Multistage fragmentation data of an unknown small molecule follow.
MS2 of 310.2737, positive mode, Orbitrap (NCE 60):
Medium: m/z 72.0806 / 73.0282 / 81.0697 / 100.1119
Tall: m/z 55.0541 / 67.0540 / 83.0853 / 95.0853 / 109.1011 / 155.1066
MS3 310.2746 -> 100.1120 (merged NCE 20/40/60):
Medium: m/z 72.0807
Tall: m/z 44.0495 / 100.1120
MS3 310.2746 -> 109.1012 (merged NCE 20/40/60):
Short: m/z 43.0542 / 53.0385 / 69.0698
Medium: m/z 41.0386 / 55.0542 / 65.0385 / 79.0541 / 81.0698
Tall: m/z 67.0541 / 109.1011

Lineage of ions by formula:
C19H36NO2+ -(C13H22O2)-> C6H14N+
C19H36NO2+ -(C11H23NO2)-> C8H13+
Adduct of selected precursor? [M+H]+
Which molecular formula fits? C19H35NO2
Ontology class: Carboxylic acid derivatives
Can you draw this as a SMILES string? CCN(CC)CCOC(=O)C1(C2CCCCC2)CCCCC1
Structure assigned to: dicyclomine
